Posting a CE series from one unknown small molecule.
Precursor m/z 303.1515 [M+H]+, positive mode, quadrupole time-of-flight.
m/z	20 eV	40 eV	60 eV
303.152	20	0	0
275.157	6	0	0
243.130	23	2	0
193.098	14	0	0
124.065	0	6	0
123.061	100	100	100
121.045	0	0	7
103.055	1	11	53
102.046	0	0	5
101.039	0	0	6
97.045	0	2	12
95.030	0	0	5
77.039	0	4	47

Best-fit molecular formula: C17H19FN2O2
Canonical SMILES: c1cc(NCc2cc(F)ccc2C)cc(NC(=O)COC)c1
